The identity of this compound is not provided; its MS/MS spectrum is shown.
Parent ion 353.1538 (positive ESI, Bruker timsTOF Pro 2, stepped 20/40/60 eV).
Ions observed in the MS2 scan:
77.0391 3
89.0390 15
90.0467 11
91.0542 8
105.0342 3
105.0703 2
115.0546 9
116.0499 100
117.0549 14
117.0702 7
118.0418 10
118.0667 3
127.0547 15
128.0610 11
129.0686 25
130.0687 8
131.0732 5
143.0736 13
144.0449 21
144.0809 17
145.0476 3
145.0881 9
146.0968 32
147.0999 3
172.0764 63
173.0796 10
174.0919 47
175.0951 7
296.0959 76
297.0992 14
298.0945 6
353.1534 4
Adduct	[M+H]+
Formula	C17H24N2O4S
Smiles	COCCS(=O)(=O)N(Cc1ccc(C(=O)NC2CC2)cc1)C1CC1
